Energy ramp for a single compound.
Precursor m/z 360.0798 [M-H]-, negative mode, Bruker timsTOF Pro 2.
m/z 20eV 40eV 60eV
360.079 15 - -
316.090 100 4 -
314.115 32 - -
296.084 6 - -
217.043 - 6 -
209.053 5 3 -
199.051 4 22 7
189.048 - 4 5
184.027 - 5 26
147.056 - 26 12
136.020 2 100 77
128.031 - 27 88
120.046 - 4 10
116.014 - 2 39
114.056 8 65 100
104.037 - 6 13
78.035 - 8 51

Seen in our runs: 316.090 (C16H12F2N3O2-) tops the low-energy scan, 114.056 (C5H8NO2-) tops the high-energy scan.
1. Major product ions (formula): 316.090 C16H12F2N3O2-; 199.051 C11H7N2O2-; 184.027 C10H4N2O2-; 147.056 C8H7N2O-; 136.020 C7H3FNO-; 128.031 C6H4F2N-; 116.014 C7H2NO-; 114.056 C5H8NO2-
2. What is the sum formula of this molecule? C17H13F2N3O4
3. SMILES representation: O=C(NC1CCN(c2c(F)cccc2F)C1=O)c1ccc(C(=O)O)nc1
